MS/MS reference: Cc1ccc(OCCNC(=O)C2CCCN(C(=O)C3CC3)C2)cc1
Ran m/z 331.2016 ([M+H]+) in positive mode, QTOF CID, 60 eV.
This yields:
84.081 (int. 100);
112.076 (int. 50);
137.108 (int. 7);
91.055 (int. 6);
126.092 (int. 3);
123.092 (int. 3);
152.108 (int. 3);
94.066 (int. 3);
82.065 (int. 2);
138.091 (int. 2)
Ion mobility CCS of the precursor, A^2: 181.1
